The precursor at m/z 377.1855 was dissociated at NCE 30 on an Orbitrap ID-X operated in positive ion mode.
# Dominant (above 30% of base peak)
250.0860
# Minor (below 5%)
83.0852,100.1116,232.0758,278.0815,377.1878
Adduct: [M+H]+
Neutral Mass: 376.1787
Precursor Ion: C23H25N2O3+
Fragments: 250.0860 C16H12NO2+; 232.0758 C16H10NO+; 100.1116 C6H14N+
Formula: C23H24N2O3
Rdbe: 13
Groups: amide, imide, benzene ring
Smiles: O=C(NC1CCCCC1)C(Cc1ccccc1)N1C(=O)c2ccccc2C1=O
